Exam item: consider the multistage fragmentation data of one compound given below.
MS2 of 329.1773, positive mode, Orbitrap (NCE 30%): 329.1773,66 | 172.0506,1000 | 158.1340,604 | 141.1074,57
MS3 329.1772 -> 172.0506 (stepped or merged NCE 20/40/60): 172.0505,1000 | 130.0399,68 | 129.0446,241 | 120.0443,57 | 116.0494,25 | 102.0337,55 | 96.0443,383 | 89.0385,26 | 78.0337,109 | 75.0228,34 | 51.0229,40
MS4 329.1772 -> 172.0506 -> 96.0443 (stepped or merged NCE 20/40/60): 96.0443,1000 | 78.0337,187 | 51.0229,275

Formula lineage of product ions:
C18H22FN4O+ -(C9H16FN)-> C9H6N3O+ -(C4N2)-> C5H6NO+
{"adduct": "[M+H]+", "formula": "C18H21FN4O", "smiles": "O=C(Nc1cc2ccccc2nn1)N1C2CCC1CC(CCF)C2"}
